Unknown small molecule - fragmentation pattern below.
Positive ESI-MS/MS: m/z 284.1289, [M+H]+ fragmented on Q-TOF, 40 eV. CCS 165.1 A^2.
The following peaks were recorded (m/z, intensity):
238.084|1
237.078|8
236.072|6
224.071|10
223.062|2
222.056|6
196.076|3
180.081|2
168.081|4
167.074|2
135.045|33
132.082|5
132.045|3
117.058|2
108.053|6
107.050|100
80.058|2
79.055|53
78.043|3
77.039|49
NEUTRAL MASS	283.1208
PRECURSOR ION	C17H18NO3+
FRAGMENTS	107.050 C7H7O+; 79.055 C6H7+; 77.039 C6H5+
DIAGNOSTIC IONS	77.039 = phenyl
FORMULA	C17H17NO3
RDBE	10
GROUPS	amide, alcohol, benzene ring, furan
NAME	[1-(2-cyclopropylfuran-3-carbonyl)-2,3-dihydro-1H-indol-2-yl]methanol
SMILES	O=C(c1ccoc1C1CC1)N1c2ccccc2CC1CO
